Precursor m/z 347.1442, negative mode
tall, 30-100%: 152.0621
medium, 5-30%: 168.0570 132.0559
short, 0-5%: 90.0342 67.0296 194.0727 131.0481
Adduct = [M-H]-
Neutral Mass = 348.1510
Candidate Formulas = C16H18F2N6O (+1.3 ppm), C13H19F3N6O2 (-2.0 ppm), C16H29O4PS (-2.7 ppm), C13H25ClN6OS (+4.5 ppm); 32 CHNOPSFCl formulas within 5 ppm
Formula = C16H18F2N6O
Name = 2-[4-(6-cyclopropyl-5-fluoropyrimidin-4-yl)piperazin-1-yl]-5-fluoro-6-methyl-3,4-dihydropyrimidin-4-one
Smiles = Cc1nc(N2CCN(c3ncnc(C4CC4)c3F)CC2)[nH]c(=O)c1F
Instrument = Orbitrap ID-X
Collision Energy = NCE 60
